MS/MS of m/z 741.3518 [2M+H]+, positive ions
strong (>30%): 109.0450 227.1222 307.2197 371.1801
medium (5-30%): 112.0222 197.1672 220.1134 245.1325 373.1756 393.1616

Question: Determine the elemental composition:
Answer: C18H27FN2O3S
Question: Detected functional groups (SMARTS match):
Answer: amide; sulfonamide; benzene ring; piperidine; aryl fluoride
Question: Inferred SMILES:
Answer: C(C)(C)C(C)NC(=O)C1CCN(S(=O)(=O)Cc2ccc(F)cc2)CC1
Question: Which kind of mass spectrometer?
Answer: Bruker timsTOF Pro 2
Question: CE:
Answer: stepped 20/40/60 eV
Question: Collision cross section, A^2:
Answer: 274.6
